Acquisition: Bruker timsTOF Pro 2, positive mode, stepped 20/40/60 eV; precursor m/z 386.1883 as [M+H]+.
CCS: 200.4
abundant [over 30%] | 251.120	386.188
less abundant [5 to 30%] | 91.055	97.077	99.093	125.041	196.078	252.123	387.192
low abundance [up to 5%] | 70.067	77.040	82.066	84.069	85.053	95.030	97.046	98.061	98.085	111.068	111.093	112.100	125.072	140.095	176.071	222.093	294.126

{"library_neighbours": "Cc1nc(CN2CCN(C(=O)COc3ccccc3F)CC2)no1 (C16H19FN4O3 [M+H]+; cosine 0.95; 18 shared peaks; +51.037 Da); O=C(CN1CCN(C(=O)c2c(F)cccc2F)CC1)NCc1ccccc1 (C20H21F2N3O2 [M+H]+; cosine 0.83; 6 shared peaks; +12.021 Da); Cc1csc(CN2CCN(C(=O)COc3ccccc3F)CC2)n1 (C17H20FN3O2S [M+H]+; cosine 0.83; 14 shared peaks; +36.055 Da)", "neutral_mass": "385.1802", "formula": "C21H24FN3O3", "smiles": "O=C(CN1CCN(C(=O)COc2ccccc2F)CC1)NCc1ccccc1"}
